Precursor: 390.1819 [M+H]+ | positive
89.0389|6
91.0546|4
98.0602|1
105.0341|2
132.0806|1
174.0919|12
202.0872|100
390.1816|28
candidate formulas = C16H28F4NO3P (+0.8 ppm), C23H23N3O3 (+1.8 ppm), C13H21F6N7 (-4.2 ppm), C11H29FN7O3PS (-7.2 ppm), C19H27N5S2 (+9.9 ppm); 93 CHNOPSFCl formulas within 10 ppm
formula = C23H23N3O3
name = 1'-{4-[(2-oxopyrrolidin-1-yl)methyl]benzoyl}-1,2-dihydrospiro[indole-3,3'-pyrrolidin]-2-one
smiles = O=C1CCCN1Cc1ccc(C(=O)N2CCC3(C2)C(=O)Nc2ccccc23)cc1
instrument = Bruker timsTOF Pro 2
collision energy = 20/40/60 eV combined
ccs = 201.8
